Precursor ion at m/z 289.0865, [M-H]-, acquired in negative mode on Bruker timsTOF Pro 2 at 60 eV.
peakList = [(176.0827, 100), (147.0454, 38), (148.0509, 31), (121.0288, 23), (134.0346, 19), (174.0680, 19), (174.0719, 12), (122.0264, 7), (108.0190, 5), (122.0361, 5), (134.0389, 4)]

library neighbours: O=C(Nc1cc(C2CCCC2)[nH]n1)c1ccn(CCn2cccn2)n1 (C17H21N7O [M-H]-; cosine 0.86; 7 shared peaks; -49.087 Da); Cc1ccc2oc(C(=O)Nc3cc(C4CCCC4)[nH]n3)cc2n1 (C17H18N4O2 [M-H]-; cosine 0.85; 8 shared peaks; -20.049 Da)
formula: C14H15ClN4O
fragments: 176.0827 C9H10N3O-, 148.0509 C7H6N3O-, 134.0346 C6H4N3O-, 122.0361 C5H4N3O-, 108.0190 C4H2N3O-
groups: amide, pyridine, pyrazole, aryl chloride
name: 4-chloro-N-(5-cyclopentyl-1H-pyrazol-3-yl)pyridine-2-carboxamide
smiles: O=C(Nc1cc(C2CCCC2)[nH]n1)c1cc(Cl)ccn1
